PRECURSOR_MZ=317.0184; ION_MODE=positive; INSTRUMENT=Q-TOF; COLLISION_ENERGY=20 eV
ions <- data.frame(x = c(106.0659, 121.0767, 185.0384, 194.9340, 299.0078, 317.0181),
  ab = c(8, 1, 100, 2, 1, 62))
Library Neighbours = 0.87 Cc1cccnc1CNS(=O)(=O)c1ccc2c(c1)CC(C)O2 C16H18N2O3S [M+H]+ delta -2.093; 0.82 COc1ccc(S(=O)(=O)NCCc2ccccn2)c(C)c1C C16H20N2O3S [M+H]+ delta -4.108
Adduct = [M+H]+
Candidate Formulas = C12H5ClN6O3 (-0.1 ppm), C12H13ClN2O2S2 (+1.3 ppm), C5H13ClF3N4O2PS (-8.3 ppm); 96 CHNOPSFCl formulas within 10 ppm
Formula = C12H13ClN2O2S2
Smiles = Cc1cccc(CNS(=O)(=O)c2cc(C)c(Cl)s2)n1
